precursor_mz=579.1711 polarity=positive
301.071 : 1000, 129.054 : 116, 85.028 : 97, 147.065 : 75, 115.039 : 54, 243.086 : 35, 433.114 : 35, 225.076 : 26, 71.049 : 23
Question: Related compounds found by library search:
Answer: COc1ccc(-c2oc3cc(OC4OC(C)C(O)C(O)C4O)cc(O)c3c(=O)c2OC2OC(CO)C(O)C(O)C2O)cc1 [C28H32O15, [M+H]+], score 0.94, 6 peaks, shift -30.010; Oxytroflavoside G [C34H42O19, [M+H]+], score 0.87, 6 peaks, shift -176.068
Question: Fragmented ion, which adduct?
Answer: [M+H]+
Question: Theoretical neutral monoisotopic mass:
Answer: 578.1636
Question: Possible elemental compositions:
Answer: C27H30O14 (+0.5 ppm), C17H28F6N4O11 (-3.6 ppm), C34H33Cl2FOS (+4.3 ppm); 394 CHNOPSFCl formulas within 5 ppm
Question: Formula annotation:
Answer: C27H30O14
Question: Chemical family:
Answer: Flavonoid glycosides
Question: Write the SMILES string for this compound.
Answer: C1(O)C(CO)OC(Oc2c(-c3ccc(O)cc3)oc3cc(OC)cc(O)c3c2=O)C1OC1OC(C)C(O)C(O)C1O
Question: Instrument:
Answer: Orbitrap ID-X
Question: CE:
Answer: NCE 15
